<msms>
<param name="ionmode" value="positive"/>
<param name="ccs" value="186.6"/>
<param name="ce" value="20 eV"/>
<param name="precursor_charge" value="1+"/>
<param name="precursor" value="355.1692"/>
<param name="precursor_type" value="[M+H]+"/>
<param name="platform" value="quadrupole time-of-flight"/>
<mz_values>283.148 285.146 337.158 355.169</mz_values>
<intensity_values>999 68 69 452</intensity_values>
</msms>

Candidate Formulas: C17H26N2O4S (+1.7 ppm), C22H23FO3 (-3.4 ppm), C16H29Cl2FN2O (-6.1 ppm), C15H25F3N2O2S (+8.6 ppm); 62 CHNOPSFCl formulas within 10 ppm
Formula: C17H26N2O4S
Fragments: 337.158 C17H25N2O3S+; 283.148 C14H23N2O2S+
Smiles: CCC(C)c1ccc(S(=O)(=O)N2CCN(C(=O)C(C)O)CC2)cc1
